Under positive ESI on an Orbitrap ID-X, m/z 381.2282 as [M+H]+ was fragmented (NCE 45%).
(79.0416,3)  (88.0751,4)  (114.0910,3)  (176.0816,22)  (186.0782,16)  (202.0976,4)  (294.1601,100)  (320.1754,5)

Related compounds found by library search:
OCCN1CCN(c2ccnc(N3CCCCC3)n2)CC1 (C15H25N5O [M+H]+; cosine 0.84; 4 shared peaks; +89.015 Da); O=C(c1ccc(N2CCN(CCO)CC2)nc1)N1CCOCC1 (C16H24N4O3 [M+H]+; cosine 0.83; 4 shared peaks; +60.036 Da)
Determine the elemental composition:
C22H28N4O2
Write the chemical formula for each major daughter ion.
294.1601 C18H20N3O+, 186.0782 C11H10N2O+, 176.0816 C9H10N3O+
Functional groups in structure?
ketone, alcohol, tertiary amine, benzene ring, piperazine, pyrimidine
Elucidated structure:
Cc1cccc(C2CC(=O)c3c(C)nc(N4CCN(CCO)CC4)nc3C2)c1
